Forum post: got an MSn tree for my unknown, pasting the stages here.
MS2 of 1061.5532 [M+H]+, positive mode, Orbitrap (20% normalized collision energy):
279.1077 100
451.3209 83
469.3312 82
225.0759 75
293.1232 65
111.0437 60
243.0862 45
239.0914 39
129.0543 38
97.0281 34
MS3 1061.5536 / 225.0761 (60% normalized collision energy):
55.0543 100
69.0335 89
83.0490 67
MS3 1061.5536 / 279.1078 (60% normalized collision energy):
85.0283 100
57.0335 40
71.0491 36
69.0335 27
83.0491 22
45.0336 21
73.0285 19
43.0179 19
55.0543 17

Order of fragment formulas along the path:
C52H85O22+, minus C41H66O14 gives C11H19O8+
{"formula": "C52H84O22", "class": "Triterpenoids", "smiles": "CC1OC(OC2C(O)COC(OC3C(C)OC(OC4C(OC(=O)C56CCC(C)(C)CC5C5=CCC7C8(C)CC(O)C(O)C(C)(CO)C8C(O)CC7(C)C5(C)CC6)OCC(O)C4O)C(O)C3O)C2O)C(O)C(O)C1O"}
